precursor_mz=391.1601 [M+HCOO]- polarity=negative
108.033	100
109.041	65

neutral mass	346.1617
formula	C15H21F3N4O2
fragments	109.041 C5H5N2O-, 108.033 C5H4N2O-
rdbe	6
name	1-(2-ethoxypyridin-3-yl)-3-{[1-(2,2,2-trifluoroethyl)pyrrolidin-3-yl]methyl}urea
smiles	CCOc1ncccc1NC(=O)NCC1CCN(CC(F)(F)F)C1
instrument	Bruker timsTOF Pro 2
collision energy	60 eV
ccs	190.1
